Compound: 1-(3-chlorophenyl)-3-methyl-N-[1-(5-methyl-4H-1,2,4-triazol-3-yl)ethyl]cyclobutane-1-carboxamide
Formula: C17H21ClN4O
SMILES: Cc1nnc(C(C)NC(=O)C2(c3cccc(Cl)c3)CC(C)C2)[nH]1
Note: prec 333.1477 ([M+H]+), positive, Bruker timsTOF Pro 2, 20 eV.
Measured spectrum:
- big peaks (>30%): 110.0722 / 179.0630 / 333.1478
- mid-size peaks (5-30%): 224.0846
- small peaks (<5%): 143.0865 / 144.0945 / 151.0320
CCS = 181.7
